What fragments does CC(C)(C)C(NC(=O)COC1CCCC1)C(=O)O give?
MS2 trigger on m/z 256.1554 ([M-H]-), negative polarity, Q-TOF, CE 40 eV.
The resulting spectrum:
{"productMz": [81.034, 83.051, 86.098, 114.093, 130.088, 144.102], "rel_int": [0.03, 0.14, 0.06, 0.03, 1.00, 0.04]}
